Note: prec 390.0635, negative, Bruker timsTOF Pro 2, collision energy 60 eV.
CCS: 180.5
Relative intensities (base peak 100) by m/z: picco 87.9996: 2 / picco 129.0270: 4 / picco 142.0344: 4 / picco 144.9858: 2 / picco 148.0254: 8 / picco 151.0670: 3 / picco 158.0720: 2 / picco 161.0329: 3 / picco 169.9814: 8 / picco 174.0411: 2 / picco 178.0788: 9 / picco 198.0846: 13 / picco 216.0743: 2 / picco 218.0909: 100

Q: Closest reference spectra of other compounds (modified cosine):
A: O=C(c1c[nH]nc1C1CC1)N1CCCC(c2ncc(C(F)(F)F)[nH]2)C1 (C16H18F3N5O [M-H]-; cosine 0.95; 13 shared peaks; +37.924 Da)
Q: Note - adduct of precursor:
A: [M-H]-
Q: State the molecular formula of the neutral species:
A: C16H14ClF4N3O2
Q: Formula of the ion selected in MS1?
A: C16H13ClF4N3O2-
Q: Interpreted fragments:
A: 218.0909 C9H11F3N3-; 198.0846 C9H10F2N3-; 178.0788 C9H9FN3-; 169.9814 C7H2ClFNO-; 148.0254 C5H3F3N2-
Q: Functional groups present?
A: amide; phenol; benzene ring; piperidine; imidazole; trifluoromethyl; aryl fluoride
Q: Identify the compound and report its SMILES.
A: Clc1cc(F)cc(C(=O)N2CCCC(c3ncc(C(F)(F)F)[nH]3)C2)c1O
